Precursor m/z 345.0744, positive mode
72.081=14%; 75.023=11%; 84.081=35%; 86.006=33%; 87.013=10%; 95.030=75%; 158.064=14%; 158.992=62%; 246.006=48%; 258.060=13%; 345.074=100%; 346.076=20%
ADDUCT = [M+H]+
FORMULA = C14H17FN2O3S2
FRAGMENTS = 246.006 C9H9FNO2S2+; 158.992 C6H4FO2S+; 95.030 C6H4F+; 86.006 C3H4NS+; 84.081 C5H10N+; 75.023 C6H3+; 72.081 C4H10N+
SMILES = O=C(C1CSCN1S(=O)(=O)c1ccccc1F)N1CCCC1
INSTRUMENT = Bruker timsTOF Pro 2
COLLISION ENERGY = 20/40/60 eV combined
CCS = 168.5
